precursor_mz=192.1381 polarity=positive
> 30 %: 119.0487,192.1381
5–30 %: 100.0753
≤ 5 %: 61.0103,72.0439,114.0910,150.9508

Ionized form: [M+H]+. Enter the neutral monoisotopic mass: 191.1310. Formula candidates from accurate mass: C12H17NO (-1.0 ppm). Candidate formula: C12H17NO. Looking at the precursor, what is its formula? C12H18NO+. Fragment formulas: 119.0487 C8H7O+, 100.0753 C5H10NO+. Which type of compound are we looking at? Toluenes. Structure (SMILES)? CCN(CC)C(=O)c1cccc(C)c1. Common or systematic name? Diethyltoluamide. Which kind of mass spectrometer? Orbitrap ID-X. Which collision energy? NCE 20.
